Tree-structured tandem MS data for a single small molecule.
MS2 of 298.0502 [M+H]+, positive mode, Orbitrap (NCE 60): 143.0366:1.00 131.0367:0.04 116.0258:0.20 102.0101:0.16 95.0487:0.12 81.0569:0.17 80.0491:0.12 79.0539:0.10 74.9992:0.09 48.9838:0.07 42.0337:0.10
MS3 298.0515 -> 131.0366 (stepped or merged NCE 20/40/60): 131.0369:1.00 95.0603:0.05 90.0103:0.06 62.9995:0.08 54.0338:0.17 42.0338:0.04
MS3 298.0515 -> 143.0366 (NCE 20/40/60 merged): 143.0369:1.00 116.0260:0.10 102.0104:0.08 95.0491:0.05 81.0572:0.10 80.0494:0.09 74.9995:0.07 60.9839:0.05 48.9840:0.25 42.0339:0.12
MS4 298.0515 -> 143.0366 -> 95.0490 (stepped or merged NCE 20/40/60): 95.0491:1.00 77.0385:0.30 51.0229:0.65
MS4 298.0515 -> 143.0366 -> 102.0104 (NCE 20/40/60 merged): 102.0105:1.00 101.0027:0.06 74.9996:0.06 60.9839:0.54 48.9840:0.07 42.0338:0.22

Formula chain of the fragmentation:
C13H14Cl2N3O+ -(C8H6ClNO)-> C5H8ClN2+
C13H14Cl2N3O+ -(C7H6ClNO)-> C6H8ClN2+ -(C2H3N)-> C4H5ClN+
Formula: C13H13Cl2N3O
Smiles: Cc1nn(CC(=O)Nc2ccccc2Cl)c(C)c1Cl
